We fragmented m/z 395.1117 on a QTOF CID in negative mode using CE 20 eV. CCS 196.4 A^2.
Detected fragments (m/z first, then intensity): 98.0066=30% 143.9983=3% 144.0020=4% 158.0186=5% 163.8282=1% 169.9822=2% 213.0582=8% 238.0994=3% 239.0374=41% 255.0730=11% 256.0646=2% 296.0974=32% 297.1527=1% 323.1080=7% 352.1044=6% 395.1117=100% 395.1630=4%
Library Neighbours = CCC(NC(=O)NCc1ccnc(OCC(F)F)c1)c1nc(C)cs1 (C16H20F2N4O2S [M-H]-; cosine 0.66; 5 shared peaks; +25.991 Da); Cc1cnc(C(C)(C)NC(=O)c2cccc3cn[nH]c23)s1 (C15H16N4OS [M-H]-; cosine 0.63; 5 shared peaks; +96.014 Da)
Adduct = [M-H]-
Candidate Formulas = C18H22ClFN4OS (+0.7 ppm), C18H16N6O5 (+1.9 ppm), C10H21Cl2F3N8O (+5.6 ppm), C15H20N6O5S (-6.6 ppm); 175 CHNOPSFCl formulas within 10 ppm
Formula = C18H22ClFN4OS
Smiles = Cc1cnc(C(C)(C)NC(=O)NC2CCN(c3ccc(Cl)c(F)c3)C2)s1
